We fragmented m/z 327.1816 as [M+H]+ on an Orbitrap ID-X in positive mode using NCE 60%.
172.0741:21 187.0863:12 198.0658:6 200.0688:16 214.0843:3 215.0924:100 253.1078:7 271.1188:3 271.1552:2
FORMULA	C18H22N4O2
GROUPS	amide; methoxy; benzene ring; pyridine; pyrazole
SMILES	CCC(=O)Nc1nn(CC(C)C)c2nc3ccc(OC)cc3cc12
